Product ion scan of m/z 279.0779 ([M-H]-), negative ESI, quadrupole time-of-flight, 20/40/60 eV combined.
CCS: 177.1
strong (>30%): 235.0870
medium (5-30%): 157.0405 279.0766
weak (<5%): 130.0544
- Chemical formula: C16H12N2O3
- Suggested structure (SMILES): c12ccc(NC(=O)c3cccc(C(=O)O)c3)cc1cc[nH]2
